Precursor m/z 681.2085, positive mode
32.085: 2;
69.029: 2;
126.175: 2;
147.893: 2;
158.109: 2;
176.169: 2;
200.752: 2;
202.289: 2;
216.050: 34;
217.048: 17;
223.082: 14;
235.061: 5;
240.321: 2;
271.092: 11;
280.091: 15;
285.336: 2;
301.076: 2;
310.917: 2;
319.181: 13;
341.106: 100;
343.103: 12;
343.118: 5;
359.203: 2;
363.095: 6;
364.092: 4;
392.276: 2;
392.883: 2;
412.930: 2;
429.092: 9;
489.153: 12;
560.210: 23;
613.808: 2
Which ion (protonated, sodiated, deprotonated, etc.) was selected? [2M+H]+. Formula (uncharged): C17H16N4O2S. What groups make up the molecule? amide; benzene ring; thiazole. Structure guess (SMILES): Cc1ccc(Cc2nc(C(=O)NC3(c4ncon4)CC3)cs2)cc1. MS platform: Bruker timsTOF Pro 2. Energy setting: 20/40/60 eV combined. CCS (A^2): 240.2.
